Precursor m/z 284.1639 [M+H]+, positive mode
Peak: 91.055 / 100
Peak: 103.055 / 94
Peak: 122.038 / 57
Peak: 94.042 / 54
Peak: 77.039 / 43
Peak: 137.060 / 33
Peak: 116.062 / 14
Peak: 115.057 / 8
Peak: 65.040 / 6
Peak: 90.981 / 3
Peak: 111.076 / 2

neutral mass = 283.1572
candidate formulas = C18H21NO2 (-2.1 ppm), C11H26FN3S2 (+5.0 ppm), C13H24F3NS (-5.4 ppm), C16H20F3N (+6.5 ppm); 19 CHNOPSFCl formulas within 10 ppm
formula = C18H21NO2
fragments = 122.038 C7H6O2+; 103.055 C8H7+; 91.055 C7H7+
diagnostic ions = 91.055 = benzyl/tropylium, 77.039 = phenyl
smiles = COc1ccc(CNC2(c3ccccc3)CCC2)cc1O
instrument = Bruker timsTOF Pro 2
collision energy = 60 eV
ccs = 251.4
